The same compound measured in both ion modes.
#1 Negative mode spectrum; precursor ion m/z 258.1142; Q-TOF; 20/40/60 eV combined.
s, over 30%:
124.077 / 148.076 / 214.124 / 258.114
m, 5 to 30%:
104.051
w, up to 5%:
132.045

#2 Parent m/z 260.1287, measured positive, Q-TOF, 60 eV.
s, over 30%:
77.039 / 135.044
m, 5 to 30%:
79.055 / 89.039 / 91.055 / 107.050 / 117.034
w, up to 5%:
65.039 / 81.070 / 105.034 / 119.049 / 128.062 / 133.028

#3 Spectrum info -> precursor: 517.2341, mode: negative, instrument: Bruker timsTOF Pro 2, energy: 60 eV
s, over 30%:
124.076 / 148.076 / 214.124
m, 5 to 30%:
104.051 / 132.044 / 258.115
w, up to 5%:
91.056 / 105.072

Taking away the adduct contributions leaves 259.1215 from 258.1142 as [M-H]-, 259.1214 from 260.1287 as [M+H]+, 259.1207 from 517.2341 as [2M-H]-.
{"formula": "C15H17NO3", "fragments": "from the [M+H]+ precursor, 135.044 C8H7O2+; 107.050 C7H7O+; 89.039 C7H5+; 79.055 C6H7+; 77.039 C6H5+", "smiles": "O=C(CC1C=CCC1)NCc1cccc(C(=O)O)c1", "name": "3-{[2-(cyclopent-2-en-1-yl)acetamido]methyl}benzoic acid"}
